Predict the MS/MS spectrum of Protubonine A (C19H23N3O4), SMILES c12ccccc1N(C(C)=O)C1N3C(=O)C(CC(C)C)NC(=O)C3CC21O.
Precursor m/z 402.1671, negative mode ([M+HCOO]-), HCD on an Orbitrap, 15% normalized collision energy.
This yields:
ProductMz	I	Ion
356.1591	1000
61.9879	51
181.0976	40	C9H13N2O2-
44.9978	36
